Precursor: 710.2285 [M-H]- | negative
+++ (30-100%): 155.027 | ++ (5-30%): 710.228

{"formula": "C39H39Cl2N5O4", "rdbe": "22", "class": "Organoheterocyclic compounds > Indoles and derivatives > Indolecarboxylic acids and derivatives", "smiles": "Cc1cc(OCCCc2c3n(c4c(-c5c(C)nn(C)c5C)c(Cl)ccc24)C(C)CN(c2cn(C)c4ccc(C(=O)O)cc24)C3=O)cc(C)c1Cl", "instrument": "Orbitrap ID-X, MSn scans merged into one pseudo-MS2", "collision_energy": "merged NCE 20/40/45/60"}
